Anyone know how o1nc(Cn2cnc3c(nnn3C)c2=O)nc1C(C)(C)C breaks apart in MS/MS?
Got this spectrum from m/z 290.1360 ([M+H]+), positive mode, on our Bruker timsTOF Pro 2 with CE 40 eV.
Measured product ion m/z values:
67.029 8 C3H3N2+
69.046 7
79.030 15 C4H3N2+
81.045 100 C4H5N2+
82.041 6
83.025 7 C3H3N2O+
95.025 7
106.040 12
108.056 93
124.051 29
136.051 65
139.087 69 C7H11N2O+
151.062 9
152.057 49 C5H6N5O+
166.099 10
191.069 11
CCS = 172.5
